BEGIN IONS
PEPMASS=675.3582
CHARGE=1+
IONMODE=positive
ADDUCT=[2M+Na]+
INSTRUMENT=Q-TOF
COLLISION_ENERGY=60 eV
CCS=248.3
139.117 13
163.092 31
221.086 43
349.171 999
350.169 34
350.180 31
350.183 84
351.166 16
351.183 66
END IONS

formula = C16H26N2O5
